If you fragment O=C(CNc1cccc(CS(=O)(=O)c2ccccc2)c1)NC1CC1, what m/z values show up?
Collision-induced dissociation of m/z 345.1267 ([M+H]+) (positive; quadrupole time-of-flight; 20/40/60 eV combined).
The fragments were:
strong (>30%): 119.073 [C8H9N+] 260.075 [C14H14NO2S+]
medium (5-30%): 89.039 [C7H5+] 90.047 [C7H6+] 118.065 [C8H8N+] 146.097 203.118 [C12H15N2O+]
weak (<5%): 130.069 262.072
